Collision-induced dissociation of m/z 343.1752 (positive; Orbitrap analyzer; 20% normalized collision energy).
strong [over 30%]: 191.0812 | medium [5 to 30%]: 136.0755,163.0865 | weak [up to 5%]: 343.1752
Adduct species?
[M+H]+
Determine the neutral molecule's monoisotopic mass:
342.1692
What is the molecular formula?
C18H22N4O3
Loss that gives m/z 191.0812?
C8H12N2O
Substructures:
amide; pyridine
Proposed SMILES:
CCOc1ccc(CNC(=O)C(C)n2nc3c(cc2=O)CCC3)cn1
